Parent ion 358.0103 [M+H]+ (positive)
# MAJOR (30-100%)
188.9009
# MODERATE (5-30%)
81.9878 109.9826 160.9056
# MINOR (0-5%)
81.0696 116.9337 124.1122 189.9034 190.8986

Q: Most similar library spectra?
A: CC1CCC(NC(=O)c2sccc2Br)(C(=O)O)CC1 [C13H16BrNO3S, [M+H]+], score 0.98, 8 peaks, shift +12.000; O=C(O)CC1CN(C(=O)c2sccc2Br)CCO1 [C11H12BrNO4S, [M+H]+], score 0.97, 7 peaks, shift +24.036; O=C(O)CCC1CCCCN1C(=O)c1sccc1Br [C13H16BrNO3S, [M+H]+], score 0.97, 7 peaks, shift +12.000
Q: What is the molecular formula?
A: C14H16BrNO3S
Q: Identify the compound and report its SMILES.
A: Brc1ccsc1C(=O)N1C(C(=O)O)CC2CCCCC21
Q: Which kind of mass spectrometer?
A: Bruker timsTOF Pro 2
Q: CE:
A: 60 eV
Q: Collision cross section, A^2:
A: 165.7
